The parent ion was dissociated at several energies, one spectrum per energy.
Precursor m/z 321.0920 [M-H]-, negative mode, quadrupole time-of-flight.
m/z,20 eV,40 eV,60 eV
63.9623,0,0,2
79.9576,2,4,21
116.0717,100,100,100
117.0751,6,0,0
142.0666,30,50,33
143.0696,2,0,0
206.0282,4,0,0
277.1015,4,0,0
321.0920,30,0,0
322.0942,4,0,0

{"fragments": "142.0666 C10H8N-, 116.0717 C5H10NO2-, 79.9576 O3S-", "formula": "C15H18N2O4S", "smiles": "CCCN(CC(=O)O)S(=O)(=O)Cc1cccc2cccnc12"}
